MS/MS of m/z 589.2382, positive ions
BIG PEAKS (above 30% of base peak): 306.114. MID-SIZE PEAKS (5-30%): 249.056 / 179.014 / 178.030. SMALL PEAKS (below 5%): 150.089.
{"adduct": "[2M+Na]+", "formula": "C14H21NO3S", "rdbe": "5", "smiles": "C(=O)(CCc1cccs1)NC(C)(C)C(C)(C)C(=O)O", "name": "2,2,3-trimethyl-3-[3-(thiophen-2-yl)propanamido]butanoic acid", "instrument": "Bruker timsTOF Pro 2", "collision_energy": "40 eV", "ccs": "226.6"}
